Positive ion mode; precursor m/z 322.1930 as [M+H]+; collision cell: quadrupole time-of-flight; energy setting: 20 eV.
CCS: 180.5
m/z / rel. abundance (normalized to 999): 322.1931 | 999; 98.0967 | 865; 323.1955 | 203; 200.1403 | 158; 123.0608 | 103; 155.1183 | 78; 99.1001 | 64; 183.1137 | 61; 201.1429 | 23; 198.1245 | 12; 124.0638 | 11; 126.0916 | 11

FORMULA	C17H24FN3O2
NAME	N-[1-(4-fluorophenyl)ethyl]-2-[2-(2-methylpyrrolidin-1-yl)acetamido]acetamide
SMILES	CC(NC(=O)CNC(=O)CN1CCCC1C)c1ccc(F)cc1
